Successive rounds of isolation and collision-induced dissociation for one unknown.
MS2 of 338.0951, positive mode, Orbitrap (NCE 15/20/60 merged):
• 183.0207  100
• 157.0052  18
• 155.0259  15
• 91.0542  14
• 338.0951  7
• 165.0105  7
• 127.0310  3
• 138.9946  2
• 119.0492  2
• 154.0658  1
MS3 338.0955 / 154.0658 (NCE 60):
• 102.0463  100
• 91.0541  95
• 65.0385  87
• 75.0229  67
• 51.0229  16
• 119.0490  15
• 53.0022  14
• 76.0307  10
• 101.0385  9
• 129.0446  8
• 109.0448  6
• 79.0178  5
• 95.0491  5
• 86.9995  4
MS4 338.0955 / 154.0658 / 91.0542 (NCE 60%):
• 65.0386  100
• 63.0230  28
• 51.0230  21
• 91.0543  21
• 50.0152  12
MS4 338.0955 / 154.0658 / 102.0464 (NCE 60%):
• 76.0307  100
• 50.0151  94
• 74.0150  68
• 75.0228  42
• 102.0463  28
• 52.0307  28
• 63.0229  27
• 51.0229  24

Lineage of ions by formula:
C17H18ClFNO3+, minus C9H9ClO2 gives C8H9FNO+, minus CH2FNO gives C7H7+
C17H18ClFNO3+, minus C9H9ClO2 gives C8H9FNO+, minus FH3NO gives C8H6+
{"adduct": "[M+H]+", "formula": "C17H17ClFNO3", "smiles": "OC(CNCc1cc(Cl)c2c(c1)OCCO2)c1ccccc1F"}
